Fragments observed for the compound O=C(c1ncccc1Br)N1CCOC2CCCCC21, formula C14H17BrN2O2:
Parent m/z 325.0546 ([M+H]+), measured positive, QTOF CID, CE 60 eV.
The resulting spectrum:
155.9452 100
182.9558 36
76.0194 7
128.9340 2
104.0373 2
